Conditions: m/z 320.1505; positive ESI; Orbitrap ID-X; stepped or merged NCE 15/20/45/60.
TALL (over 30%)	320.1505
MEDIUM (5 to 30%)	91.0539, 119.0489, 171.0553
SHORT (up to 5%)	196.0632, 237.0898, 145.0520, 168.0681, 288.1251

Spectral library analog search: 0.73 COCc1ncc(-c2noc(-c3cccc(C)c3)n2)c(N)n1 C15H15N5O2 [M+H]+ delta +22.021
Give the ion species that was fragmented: [M+H]+
Possible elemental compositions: C10H18F5N5O (+0.2 ppm), C18H17N5O (-0.3 ppm), C18H25NS2 (+1.2 ppm), C15H26FNOS2 (-2.4 ppm), C9H23ClFN5O4 (+3.0 ppm); 18 CHNOPSFCl formulas within 5 ppm
What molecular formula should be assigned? C18H17N5O
Looking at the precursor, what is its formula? C18H18N5O+
Peak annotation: 237.0898 C14H11N3O+, 91.0539 C7H7+
SMILES: COc1ccccc1-c1c(C)nn2c(-n3ccnc3)cc(C)nc12
